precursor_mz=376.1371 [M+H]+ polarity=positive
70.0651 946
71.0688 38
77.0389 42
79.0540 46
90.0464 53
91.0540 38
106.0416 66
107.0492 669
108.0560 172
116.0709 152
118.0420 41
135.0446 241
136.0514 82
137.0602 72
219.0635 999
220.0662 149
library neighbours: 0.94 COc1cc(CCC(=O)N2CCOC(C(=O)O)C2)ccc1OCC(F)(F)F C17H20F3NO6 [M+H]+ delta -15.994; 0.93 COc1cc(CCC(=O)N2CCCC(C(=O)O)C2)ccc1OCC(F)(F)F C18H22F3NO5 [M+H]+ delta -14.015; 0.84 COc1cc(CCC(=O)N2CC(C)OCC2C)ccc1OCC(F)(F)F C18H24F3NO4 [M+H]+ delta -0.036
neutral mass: 375.1294
formula: C17H20F3NO5
diagnostic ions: 107.0492 = hydroxybenzyl; 91.0540 = benzyl/tropylium; 77.0389 = phenyl; 70.0651 = pyrrolinium (proline/pyrrolidine immonium)
smiles: COc1cc(CCC(=O)N2CCCC2C(=O)O)ccc1OCC(F)(F)F
instrument: Bruker timsTOF Pro 2
collision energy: 60 eV
ccs: 177.5
